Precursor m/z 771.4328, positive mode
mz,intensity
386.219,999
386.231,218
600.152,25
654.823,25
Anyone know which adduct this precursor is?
[2M+H]+
Formula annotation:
C20H27N5O3
Which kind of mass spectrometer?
Bruker timsTOF Pro 2
CE:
20 eV
CCS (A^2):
286.0
